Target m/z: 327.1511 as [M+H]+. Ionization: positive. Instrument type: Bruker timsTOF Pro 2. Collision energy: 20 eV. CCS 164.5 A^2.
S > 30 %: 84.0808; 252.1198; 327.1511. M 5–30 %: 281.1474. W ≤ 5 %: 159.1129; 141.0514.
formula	C16H20F2N2O3
fragments	281.1474 C15H19F2N2O+, 252.1198 C14H16F2NO+, 84.0808 C5H10N+
groups	carboxylic acid, amide, secondary amine, benzene ring, pyrrolidine, aryl fluoride
smiles	C1(C)(NCC(=O)O)CCN(C(=O)CCc2cc(F)ccc2F)C1
name	2-({1-[3-(2,5-difluorophenyl)propanoyl]-3-methylpyrrolidin-3-yl}amino)acetic acid
